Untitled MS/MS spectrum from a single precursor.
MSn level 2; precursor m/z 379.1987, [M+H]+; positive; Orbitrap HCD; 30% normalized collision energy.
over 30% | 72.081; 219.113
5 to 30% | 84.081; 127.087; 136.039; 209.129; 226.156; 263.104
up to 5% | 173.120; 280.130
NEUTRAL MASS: 378.1903
FRAGMENTS: 219.113 C12H15N2O2+; 84.081 C5H10N+; 72.081 C4H10N+
FORMULA: C18H26N4O5
RDBE: 8
CLASS: Organic acids and derivatives > Carboxylic acids and derivatives > Amino acids, peptides, and analogues
SMILES: NC(CCCCNC(=O)OCc1ccc([N+](=O)[O-])cc1)C(=O)N1CCCC1
